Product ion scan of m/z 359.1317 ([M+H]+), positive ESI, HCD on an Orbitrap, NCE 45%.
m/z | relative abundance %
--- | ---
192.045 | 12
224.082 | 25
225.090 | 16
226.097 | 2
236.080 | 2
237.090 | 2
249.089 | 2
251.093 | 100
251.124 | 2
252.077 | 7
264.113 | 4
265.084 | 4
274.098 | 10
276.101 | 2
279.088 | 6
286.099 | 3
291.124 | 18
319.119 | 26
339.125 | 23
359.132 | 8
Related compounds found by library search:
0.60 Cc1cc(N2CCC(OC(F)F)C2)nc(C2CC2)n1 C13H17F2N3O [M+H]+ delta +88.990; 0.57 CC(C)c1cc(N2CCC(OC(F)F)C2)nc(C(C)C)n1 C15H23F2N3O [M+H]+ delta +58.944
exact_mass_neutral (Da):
358.1241
Possible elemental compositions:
C12H24ClFN4O3S (+0.7 ppm), C18H16F2N4O2 (+0.8 ppm), C20H22O4S (+1.5 ppm), C17H23FO5S (-1.7 ppm); 45 CHNOPSFCl formulas within 5 ppm
Provide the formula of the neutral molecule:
C18H16F2N4O2
Can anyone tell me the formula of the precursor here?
C18H17F2N4O2+
Determine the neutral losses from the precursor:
FH (hydrogen fluoride) to 339.125
Q: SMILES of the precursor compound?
Cn1c(=O)[nH]c2ncc(-c3cccc(C(=O)NC4(C(F)F)CC4)c3)cc21
Name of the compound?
N-[1-(difluoromethyl)cyclopropyl]-3-{1-methyl-2-oxo-1H,2H,3H-imidazo[4,5-b]pyridin-6-yl}benzamide
